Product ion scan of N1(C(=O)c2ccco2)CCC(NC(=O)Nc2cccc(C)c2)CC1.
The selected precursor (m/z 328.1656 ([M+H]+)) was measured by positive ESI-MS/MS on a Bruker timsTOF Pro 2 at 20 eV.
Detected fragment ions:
tall (30-100%)	221.093 [C11H13N2O3+]
medium (5-30%)	108.081 [C7H10N+] / 178.087 [C10H12NO2+] / 195.113 [C10H15N2O2+]
short (0-5%)	95.013 [C5H3O2+] / 328.168 [C18H22N3O3+]
Collision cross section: 178.3
